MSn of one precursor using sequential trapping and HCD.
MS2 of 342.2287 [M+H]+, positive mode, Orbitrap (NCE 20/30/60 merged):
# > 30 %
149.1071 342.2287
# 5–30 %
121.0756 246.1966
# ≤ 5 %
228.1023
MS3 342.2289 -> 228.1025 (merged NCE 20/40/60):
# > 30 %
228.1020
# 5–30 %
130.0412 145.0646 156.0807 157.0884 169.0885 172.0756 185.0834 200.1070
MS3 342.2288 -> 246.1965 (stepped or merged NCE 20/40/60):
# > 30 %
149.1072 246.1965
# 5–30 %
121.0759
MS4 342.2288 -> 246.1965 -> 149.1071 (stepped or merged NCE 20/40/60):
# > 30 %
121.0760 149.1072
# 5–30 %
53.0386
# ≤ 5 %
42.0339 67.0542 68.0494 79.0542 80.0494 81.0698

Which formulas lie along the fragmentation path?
C19H28N5O+ -(C4H4N2O)-> C15H24N3+ -(C6H11N)-> C9H13N2+
- Formula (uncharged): C19H27N5O
- Annotation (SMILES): C1CCc2c(nn(C)c2CN2CCC(COc3cnccn3)CC2)C1
- Name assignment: 2-methyl-3-({4-[(pyrazin-2-yloxy)methyl]piperidin-1-yl}methyl)-4,5,6,7-tetrahydro-2H-indazole
